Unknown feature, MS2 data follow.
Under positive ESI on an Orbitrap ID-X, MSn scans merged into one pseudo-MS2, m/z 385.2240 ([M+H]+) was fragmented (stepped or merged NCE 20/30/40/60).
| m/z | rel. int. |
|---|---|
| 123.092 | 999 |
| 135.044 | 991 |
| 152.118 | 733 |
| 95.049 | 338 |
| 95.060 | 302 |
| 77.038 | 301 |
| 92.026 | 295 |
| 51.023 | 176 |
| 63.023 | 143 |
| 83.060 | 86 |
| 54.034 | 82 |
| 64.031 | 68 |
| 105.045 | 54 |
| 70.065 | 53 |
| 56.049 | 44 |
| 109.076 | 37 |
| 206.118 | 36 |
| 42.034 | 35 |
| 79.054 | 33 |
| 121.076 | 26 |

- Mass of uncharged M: 384.2161
- Elemental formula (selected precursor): C21H29N4O3+
- Interpreted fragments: 152.118 C8H14N3+; 135.044 C8H7O2+; 123.092 C7H11N2+
- Fragment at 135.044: C8H7O2+
- Neutral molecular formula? C21H28N4O3
- Determine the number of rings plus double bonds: 10
- Deduced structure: COc1ccccc1C(=O)NC(C(=O)N1CCC(c2nccn2C)C1)C(C)C
